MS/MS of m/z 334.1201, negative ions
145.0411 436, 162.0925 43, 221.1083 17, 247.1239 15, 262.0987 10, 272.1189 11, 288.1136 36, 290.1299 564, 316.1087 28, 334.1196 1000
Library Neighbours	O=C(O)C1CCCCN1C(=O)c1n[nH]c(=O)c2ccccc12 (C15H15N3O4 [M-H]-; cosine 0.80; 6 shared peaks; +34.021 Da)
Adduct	[M-H]-
Formula	C19H17N3O3
Fragments	290.1299 C18H16N3O-; 288.1136 C18H14N3O-; 162.0925 C10H12NO-; 145.0411 C8H5N2O-
Smiles	CC1CCN(C(=O)c2n[nH]c(=O)c3ccccc23)c2c(O)cccc21
Instrument	Bruker timsTOF Pro 2
Collision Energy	20 eV
Ccs	176.8
